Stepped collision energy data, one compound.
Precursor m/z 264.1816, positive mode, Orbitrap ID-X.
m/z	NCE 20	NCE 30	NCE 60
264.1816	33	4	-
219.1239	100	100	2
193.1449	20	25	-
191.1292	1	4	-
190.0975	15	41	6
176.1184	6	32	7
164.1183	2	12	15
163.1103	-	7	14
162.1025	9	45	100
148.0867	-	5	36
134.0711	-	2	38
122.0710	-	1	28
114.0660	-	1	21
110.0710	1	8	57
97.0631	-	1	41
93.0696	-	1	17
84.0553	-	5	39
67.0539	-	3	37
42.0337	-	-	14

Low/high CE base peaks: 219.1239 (C11H15N4O+) / 162.1025 (C9H12N3+).
Q: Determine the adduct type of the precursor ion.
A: [M+H]+
Q: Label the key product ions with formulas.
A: 219.1239 C11H15N4O+, 193.1449 C10H17N4+, 190.0975 C10H12N3O+, 176.1184 C10H14N3+, 164.1183 C9H14N3+, 163.1103 C9H13N3+, 162.1025 C9H12N3+, 148.0867 C8H10N3+
Q: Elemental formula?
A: C13H21N5O
Q: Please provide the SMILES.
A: CCNC(=O)N1CC(c2n[nH]c(C)n2)C(C2CC2)C1
